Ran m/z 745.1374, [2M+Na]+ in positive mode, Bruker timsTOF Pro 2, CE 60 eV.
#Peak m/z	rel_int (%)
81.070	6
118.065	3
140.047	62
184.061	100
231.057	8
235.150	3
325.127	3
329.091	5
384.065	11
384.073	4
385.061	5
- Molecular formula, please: C16H15N3O5S
- Product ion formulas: 140.047 C8H7NNa+
- Key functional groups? amide, aniline nitrogen, nitro, sulfonamide, benzene ring
- Structure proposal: Cc1ccc(S(=O)(=O)N2c3ccccc3CC2C(N)=O)cc1[N+](=O)[O-]
